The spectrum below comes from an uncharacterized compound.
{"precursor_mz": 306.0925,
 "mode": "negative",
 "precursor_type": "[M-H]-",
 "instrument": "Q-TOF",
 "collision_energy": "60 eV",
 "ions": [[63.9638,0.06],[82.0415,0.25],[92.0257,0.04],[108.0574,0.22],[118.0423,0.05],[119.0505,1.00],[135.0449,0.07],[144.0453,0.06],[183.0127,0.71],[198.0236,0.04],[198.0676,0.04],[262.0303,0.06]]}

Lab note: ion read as [M-H]-, so M = 306.0925 + 1.0073 = 307.0998 Da.
Accurate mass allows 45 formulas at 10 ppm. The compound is C14H17N3O3S (+2.3 ppm, 8 rings plus double bonds).
The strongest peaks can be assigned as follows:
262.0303 C11H8N3O3S-, loss of C3H8
198.0236 C8H8NO3S-, loss of C6H8N2
183.0127 C8H7O3S-, loss of C6H9N3
119.0505 C8H7O-, loss of C6H9N3O2S
108.0574 C5H6N3-, loss of C9H10O3S
82.0415 C3H4N3-, loss of C11H12O3S
63.9638 O2S-, loss of C14H16N3O
Fragment-to-structure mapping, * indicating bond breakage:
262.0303 *n1nccc1NS(=O)(=O)c1ccc2c(c1)CCO2
198.0236 *NS(=O)(=O)c1ccc2c(c1)CCO2
183.0127 *S(=O)(=O)c1ccc2c(c1)CCO2
119.0505 *c1ccc2c(c1)CCO2
Output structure CC(C)n1nccc1NS(=O)(=O)c1ccc2c(c1)CCO2, formula C14H17N3O3S.
